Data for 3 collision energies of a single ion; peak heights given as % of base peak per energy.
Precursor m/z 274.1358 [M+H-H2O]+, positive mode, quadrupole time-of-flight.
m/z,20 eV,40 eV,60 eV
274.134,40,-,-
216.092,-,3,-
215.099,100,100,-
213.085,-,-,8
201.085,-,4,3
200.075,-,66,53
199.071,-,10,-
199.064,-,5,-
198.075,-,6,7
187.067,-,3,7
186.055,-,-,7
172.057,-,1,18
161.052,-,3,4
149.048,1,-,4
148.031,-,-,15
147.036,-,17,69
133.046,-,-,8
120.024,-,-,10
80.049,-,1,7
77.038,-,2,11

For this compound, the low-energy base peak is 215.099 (C13H12FN2+) and the high-energy base peak is 147.036 (C8H4FN2+).
Which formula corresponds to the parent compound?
C15H18FN3O2
Connectivity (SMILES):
C(=O)(CC1(O)CCCN(c2ccc(F)cc2C#N)C1)NC
